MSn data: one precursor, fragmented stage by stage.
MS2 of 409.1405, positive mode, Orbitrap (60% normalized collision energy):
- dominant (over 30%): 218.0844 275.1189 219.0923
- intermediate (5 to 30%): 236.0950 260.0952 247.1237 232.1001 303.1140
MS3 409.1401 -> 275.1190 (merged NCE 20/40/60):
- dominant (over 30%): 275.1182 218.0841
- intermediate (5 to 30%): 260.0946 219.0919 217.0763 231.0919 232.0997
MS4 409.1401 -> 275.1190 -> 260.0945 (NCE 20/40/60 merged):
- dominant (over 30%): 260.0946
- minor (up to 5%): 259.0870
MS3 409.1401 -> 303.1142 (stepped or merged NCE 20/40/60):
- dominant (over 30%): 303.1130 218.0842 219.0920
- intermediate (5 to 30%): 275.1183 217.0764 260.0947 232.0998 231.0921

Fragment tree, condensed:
C22H21N2O6+ -(C4H6O5)-> C18H15N2O+ -(CH3)-> C17H12N2O+
C22H21N2O6+ -(C3H6O4)-> C19H15N2O2+
{"adduct": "[M+H]+", "formula": "C22H20N2O6", "smiles": "CCC1(O)C(=O)OCc2c1cc1n(c2=O)C(OCCO)c2cc3ccccc3nc2-1"}
